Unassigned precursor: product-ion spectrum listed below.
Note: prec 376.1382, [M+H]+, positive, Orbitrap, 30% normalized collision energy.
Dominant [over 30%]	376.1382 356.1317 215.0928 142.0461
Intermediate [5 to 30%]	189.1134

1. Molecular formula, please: C18H16F3N5O
2. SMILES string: c1(-c2cccnc2)cc(CNC(=O)Nc2ccc(C(F)(F)F)cc2)n(C)n1
